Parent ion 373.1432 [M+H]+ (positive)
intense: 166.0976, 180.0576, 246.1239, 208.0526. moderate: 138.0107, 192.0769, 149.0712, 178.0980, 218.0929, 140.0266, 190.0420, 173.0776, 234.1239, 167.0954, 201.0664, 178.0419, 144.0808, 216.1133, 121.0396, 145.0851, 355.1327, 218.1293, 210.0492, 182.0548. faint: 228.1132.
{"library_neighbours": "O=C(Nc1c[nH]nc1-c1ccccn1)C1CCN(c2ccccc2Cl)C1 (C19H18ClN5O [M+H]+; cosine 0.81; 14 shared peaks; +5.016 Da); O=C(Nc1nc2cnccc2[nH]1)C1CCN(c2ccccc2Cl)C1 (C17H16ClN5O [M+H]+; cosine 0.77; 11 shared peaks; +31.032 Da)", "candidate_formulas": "C19H21ClN4O2 (+1.7 ppm), C17H25FN2O2S2 (+4.8 ppm), C14H21ClF4N4O (+5.2 ppm), C10H22F2N8OS2 (+8.9 ppm), C19H26F2OS2 (-9.1 ppm); 106 CHNOPSFCl formulas within 10 ppm", "formula": "C19H21ClN4O2", "groups": "amide, aniline nitrogen, benzene ring, pyridine, pyrrolidine, aryl chloride", "smiles": "CN(C)C(=O)c1ccnc(NC(=O)C2CCN(c3ccccc3Cl)C2)c1", "instrument": "Bruker timsTOF Pro 2", "collision_energy": "40 eV", "ccs": "188.6"}
